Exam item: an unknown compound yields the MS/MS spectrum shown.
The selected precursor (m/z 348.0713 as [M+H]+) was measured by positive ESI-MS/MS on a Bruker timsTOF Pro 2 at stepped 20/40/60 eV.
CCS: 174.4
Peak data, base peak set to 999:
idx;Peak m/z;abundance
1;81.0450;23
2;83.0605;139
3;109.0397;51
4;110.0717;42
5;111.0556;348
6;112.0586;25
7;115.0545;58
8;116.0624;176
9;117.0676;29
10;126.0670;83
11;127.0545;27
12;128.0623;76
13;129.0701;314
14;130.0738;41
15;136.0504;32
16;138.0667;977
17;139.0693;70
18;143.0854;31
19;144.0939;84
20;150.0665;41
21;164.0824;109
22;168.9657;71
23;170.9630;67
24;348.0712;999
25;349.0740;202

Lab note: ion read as [M+H]+, so M = 348.0713 - 1.0073 = 347.0640 Da.
Elemental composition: C16H18BrN3O, +2.0 ppm, RDBE 9.
Going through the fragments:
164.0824 C8H10N3O+, loss of C8H9Br
144.0939 C11H12+, loss of C5H7BrN3O
138.0667 C6H8N3O+, loss of C10H11Br
129.0701 C10H9+, loss of C6H10BrN3O
116.0624 C9H8+, loss of C7H11BrN3O
111.0556 C5H7N2O+, loss of C11H12BrN
83.0605 C4H7N2+, loss of C12H12BrNO
Fragment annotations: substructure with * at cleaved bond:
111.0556 *c1nccn(C)c1=O
Top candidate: 3-[4-(3-bromophenyl)piperidin-1-yl]-1-methyl-1,2-dihydropyrazin-2-one, C16H18BrN3O, SMILES Cn1ccnc(N2CCC(c3cccc(Br)c3)CC2)c1=O
